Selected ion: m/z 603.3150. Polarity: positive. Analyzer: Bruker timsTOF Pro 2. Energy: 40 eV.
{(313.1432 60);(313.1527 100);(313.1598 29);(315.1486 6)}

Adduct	[2M+Na]+
Neutral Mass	290.1630
Formula	C16H22N2O3
